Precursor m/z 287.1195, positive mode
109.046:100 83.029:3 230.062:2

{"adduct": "[M+H]+", "formula": "C16H15FN2O2", "fragments": "109.046 C7H6F+", "diagnostic_ions": "109.046 = fluorobenzyl", "smiles": "O=C(NC1CC1)c1cccnc1OCc1ccccc1F", "instrument": "Bruker timsTOF Pro 2", "collision_energy": "40 eV", "ccs": "164.2"}
